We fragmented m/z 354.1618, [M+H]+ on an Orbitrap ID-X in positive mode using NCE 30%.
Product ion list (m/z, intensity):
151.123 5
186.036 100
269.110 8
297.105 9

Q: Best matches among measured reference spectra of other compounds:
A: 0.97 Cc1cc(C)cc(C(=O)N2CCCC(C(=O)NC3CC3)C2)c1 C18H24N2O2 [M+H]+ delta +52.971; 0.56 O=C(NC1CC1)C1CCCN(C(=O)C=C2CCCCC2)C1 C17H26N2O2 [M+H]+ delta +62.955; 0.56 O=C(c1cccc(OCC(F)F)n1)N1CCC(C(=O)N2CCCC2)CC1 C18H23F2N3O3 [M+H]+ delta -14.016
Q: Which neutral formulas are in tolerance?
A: C22H24ClNO (-0.3 ppm), C17H21F2N3O3 (-1.6 ppm), C12H24FN5O4S (+3.5 ppm); 30 CHNOPSFCl formulas within 5 ppm
Q: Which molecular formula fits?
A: C17H21F2N3O3
Q: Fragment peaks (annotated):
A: 297.105 C14H15F2N2O3+, 269.110 C13H15F2N2O2+, 186.036 C8H6F2NO2+, 151.123 C9H15N2+
Q: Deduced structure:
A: O=C(NC1CC1)C1CCCN(C(=O)c2cccnc2OCC(F)F)C1
